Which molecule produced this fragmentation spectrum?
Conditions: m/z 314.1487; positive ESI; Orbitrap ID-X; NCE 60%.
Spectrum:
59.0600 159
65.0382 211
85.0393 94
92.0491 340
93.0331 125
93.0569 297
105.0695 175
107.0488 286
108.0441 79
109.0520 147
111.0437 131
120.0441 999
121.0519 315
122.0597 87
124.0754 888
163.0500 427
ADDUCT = [M+H]+
FRAGMENTS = 163.0500 C8H7N2O2+; 124.0754 C7H10NO+; 121.0519 C7H7NO+; 120.0441 C7H6NO+; 92.0491 C6H6N+
FORMULA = C17H19N3O3
SMILES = CCOc1ccccc1C=NNC(=O)Nc1ccc(OC)cc1
